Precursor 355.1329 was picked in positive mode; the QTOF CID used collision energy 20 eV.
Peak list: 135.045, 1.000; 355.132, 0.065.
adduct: [M+H]+
neutral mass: 354.1249
precursor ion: C16H23N2O5S+
fragments: 135.045 C8H7O2+
diagnostic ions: 135.045 = methylenedioxybenzyl or methoxybenzoyl
formula: C16H22N2O5S
rdbe: 7
groups: amide; sulfone; tertiary amine; benzene ring
smiles: CCN(CC(=O)NC1CCS(=O)(=O)C1)Cc1ccc2c(c1)OCO2
